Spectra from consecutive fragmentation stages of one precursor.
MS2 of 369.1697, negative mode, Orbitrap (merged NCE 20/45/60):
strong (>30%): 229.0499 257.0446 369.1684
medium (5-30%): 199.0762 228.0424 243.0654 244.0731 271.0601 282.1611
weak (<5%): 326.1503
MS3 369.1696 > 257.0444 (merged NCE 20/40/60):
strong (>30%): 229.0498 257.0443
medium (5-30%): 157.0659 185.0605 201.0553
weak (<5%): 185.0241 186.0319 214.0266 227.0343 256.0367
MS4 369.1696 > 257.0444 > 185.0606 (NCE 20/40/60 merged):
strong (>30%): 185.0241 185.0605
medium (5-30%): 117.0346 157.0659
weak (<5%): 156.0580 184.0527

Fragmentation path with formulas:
C22H25O5- -(C8H16)-> C14H9O5- -(C2O3)-> C12H9O2-
1. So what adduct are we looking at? [M-H]-
2. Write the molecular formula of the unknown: C22H26O5
3. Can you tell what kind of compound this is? Organoheterocyclic compounds / Naphthofurans
4. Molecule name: Furaquinocin C
5. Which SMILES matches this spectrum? COC1=C(C)C(=O)c2c(cc(O)c3c2OC(C)C3(C)CCC=C(C)C)C1=O
